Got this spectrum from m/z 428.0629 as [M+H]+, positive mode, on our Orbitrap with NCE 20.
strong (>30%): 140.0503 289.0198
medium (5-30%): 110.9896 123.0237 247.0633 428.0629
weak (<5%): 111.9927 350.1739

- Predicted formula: C21H15ClFN3O2S
- Main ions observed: 289.0198 C14H10ClN2OS+; 247.0633 C13H12ClN2O+; 140.0503 C7H7FNO+
- Assigned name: 3-chloro-N-[4-({[(2-fluorobenzoyl)amino]carbothioyl}amino)phenyl]benzamide
- Molecular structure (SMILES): S=C(NC(=O)c1ccccc1F)Nc1ccc(NC(=O)c2cccc(Cl)c2)cc1
